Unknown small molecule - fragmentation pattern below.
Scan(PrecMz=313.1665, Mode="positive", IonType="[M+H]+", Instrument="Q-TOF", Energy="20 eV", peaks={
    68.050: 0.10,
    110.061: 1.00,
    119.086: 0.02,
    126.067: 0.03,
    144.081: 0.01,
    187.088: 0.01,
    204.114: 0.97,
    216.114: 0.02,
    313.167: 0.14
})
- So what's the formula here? C17H20N4O2
- What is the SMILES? Cc1noc(C)c1CNc1nnc(C(CC)c2ccccc2)o1
